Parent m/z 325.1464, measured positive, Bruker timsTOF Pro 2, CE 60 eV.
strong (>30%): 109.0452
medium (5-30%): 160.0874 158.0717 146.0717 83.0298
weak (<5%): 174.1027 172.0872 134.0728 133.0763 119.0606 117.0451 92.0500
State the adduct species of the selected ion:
[M+H]+
Formula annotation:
C18H17FN4O
Connectivity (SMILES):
Cc1ccnc(N2CCN(Cc3cccc(F)c3)C(=O)C2)c1C#N
